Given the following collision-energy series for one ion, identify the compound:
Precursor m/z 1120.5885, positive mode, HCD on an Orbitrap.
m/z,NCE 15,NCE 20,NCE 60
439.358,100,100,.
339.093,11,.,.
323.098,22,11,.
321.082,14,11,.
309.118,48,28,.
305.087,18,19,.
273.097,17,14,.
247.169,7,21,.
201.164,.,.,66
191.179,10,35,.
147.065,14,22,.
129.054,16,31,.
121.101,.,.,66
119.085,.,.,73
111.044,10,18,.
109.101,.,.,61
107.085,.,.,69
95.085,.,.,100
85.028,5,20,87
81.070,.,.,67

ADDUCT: [M+NH4]+
FORMULA: C54H86O23
NP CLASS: Terpenoids; Triterpenoids; Oleanane triterpenoids
SMILES: CC1OC(OC2C(C(=O)O)OC(OC3CCC4(C)C(CCC5(C)C4CC=C4C6CC(C)(C)CCC6(C(=O)OC6OC(CO)C(O)C(O)C6O)CCC45C)C3(C)C)C(OC3OC(CO)C(O)C(O)C3O)C2O)C(O)C(O)C1O
